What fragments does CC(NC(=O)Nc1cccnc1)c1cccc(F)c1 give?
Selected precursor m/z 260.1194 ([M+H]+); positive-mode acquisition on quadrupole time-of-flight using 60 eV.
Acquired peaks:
68.050|3, 77.039|3, 78.035|25, 93.046|9, 94.030|6, 95.061|38, 103.055|6 (C8H7+), 121.040|100 (C6H5N2O+)
Ion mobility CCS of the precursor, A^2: 162.5
